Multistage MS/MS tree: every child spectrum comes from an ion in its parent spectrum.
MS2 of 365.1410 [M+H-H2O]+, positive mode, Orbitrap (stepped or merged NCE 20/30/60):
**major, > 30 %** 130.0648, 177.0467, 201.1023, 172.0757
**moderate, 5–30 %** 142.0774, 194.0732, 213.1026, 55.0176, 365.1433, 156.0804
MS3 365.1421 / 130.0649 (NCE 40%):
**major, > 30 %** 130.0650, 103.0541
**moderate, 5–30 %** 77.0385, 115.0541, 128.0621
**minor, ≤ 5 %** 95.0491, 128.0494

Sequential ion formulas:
C22H22ClN2O+, minus C13H14ClNO gives C9H8N+
formula: C22H23ClN2O2
smiles: O=C(CCc1c[nH]c2ccccc12)N1CCC(O)(c2ccc(Cl)cc2)CC1
